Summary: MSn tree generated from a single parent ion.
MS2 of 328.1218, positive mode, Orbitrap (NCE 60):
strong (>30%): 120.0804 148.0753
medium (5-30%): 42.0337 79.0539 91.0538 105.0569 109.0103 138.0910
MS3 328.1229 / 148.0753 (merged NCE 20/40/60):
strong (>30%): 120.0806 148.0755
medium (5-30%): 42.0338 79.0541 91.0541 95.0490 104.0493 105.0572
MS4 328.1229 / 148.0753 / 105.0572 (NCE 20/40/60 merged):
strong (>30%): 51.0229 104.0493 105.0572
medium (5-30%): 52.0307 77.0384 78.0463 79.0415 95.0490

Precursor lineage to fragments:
C16H18N5OS+, minus C7H8N4S gives C9H10NO+, minus C2H3O gives C7H7N+
So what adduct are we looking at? [M+H]+
Neutral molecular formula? C16H17N5OS
Q: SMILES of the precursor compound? C(=O)(NCc1cn(-c2ccsc2)nn1)c1cccc(N(C)C)c1
